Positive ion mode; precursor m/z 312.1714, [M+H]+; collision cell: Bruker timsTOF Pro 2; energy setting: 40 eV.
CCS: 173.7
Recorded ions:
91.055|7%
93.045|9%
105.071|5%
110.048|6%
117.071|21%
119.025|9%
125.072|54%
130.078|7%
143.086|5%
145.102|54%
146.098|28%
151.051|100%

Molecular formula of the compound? C18H21N3O2
SMILES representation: c1cccc(C2(C)CCCN2C(=O)Nc2ccnc(OC)c2)c1
